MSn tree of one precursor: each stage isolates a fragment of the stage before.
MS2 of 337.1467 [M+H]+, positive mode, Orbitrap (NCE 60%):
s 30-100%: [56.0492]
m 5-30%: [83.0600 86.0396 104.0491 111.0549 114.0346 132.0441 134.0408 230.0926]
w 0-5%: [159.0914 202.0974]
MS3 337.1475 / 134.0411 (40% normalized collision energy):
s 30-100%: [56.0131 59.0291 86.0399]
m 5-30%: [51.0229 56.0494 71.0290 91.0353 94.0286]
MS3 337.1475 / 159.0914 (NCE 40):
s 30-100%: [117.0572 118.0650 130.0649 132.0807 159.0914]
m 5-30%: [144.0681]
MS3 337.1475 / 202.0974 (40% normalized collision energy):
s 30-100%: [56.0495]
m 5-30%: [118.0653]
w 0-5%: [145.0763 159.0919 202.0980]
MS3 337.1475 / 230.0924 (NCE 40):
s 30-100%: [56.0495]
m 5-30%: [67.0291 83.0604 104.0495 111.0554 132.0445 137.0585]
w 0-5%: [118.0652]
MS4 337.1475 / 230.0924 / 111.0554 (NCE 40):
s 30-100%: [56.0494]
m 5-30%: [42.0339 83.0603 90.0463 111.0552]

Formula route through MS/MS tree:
C16H19F2N4O2+, minus C11H13N3O gives C5H6F2NO+
C16H19F2N4O2+, minus C6H8F2N2O2 gives C10H11N2+
C16H19F2N4O2+, minus C5H7F2NO gives C11H12N3O+
C16H19F2N4O2+, minus C4H7F2N gives C12H12N3O2+, minus C7H5NO gives C5H7N2O+
{"formula": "C16H18F2N4O2", "smiles": "Cc1c(NC(=O)N2CCC(F)(F)C2)c(=O)n(-c2ccccc2)n1C"}
